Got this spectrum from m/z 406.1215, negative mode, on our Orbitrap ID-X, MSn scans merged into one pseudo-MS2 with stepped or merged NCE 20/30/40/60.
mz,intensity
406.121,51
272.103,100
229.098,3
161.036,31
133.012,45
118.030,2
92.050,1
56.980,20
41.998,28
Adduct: [M-H]-
Formula: C22H21N3O3S
Smiles: O=C(Nc1ccccc1C(=O)NC1CCCCNC1=O)c1cc2ccccc2s1
Name: ANA-12
